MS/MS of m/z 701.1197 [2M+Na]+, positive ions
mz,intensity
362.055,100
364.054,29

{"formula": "C14H15Cl2N5O", "instrument": "Bruker timsTOF Pro 2", "collision_energy": "20/40/60 eV combined", "ccs": "265.8"}
